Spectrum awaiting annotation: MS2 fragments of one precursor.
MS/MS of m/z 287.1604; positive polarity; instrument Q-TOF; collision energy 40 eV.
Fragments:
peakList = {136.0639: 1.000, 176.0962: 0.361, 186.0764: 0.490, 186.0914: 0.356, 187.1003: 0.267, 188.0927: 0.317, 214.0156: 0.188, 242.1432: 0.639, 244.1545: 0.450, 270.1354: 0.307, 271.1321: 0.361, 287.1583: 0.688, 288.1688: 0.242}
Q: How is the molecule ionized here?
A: [M+H]+
Q: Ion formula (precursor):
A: C14H19N6O+
Q: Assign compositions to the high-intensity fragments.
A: 271.1321 C13H15N6O+, 270.1354 C14H16N5O+, 244.1545 C13H18N5+, 188.0927 C9H10N5+, 186.0764 C9H8N5+, 136.0639 C5H6N5+
Q: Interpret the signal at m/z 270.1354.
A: C14H16N5O+
Q: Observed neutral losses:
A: H3N (ammonia) to 270.1354; CHNO (isocyanic acid) to 244.1545
Q: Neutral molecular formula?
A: C14H18N6O
Q: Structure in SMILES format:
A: n1cnc(N2CCCC3C(=O)NCC32)c2ncn(CC)c12
Q: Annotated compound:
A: (4aR,7aS)-1-(9-ethyl-9H-purin-6-yl)-octahydro-1H-pyrrolo[3,4-b]pyridin-5-one
